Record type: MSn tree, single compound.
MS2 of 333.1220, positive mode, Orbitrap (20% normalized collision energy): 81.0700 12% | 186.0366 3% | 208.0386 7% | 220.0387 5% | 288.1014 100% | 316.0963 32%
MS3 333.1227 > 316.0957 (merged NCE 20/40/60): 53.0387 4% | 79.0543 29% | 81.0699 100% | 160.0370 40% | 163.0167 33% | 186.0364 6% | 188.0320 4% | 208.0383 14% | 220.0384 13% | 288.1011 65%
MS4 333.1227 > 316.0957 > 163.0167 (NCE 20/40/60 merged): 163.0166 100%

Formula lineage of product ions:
C15H17F4N2O2+ -(H3N)-> C15H14F4NO2+ -(C8H11NO2)-> C7H3F4+
adduct: [M+H]+
formula: C15H16F4N2O2
smiles: NC(=O)C1(CNC(=O)C(F)(F)c2c(F)cccc2F)CCCC1
